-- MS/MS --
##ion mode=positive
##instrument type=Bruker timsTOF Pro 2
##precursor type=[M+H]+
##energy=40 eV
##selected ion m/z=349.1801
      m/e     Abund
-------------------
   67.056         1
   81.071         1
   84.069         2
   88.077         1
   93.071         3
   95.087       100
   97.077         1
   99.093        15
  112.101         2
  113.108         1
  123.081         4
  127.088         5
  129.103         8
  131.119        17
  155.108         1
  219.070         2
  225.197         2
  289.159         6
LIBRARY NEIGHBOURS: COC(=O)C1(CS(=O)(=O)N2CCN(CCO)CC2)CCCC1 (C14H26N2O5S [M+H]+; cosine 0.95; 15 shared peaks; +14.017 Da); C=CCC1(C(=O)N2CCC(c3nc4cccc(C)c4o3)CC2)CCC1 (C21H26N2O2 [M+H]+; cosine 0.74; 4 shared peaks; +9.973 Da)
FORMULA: C15H28N2O5S
FRAGMENTS: 289.159 C13H25N2O3S+, 131.119 C6H15N2O+, 129.103 C6H13N2O+, 127.088 C6H11N2O+, 123.081 C8H11O+, 99.093 C5H11N2+, 95.087 C7H11+, 93.071 C7H9+
SMILES: COC(=O)C1(CS(=O)(=O)N2CCN(CCO)CC2)CCCCC1
NAME: methyl 1-({[4-(2-hydroxyethyl)piperazin-1-yl]sulfonyl}methyl)cyclohexane-1-carboxylate
